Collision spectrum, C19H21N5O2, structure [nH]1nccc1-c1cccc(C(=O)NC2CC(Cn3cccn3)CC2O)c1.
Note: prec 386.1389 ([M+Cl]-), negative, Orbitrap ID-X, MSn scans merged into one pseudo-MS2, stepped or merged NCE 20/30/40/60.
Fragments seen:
strong (>30%): 67.0299 [C3H3N2-] 350.1606 [C19H20N5O2-] 386.1367
medium (5-30%): 41.9983 [CNO-] 143.0613 [C9H7N2-] 186.0668 [C10H8N3O-]
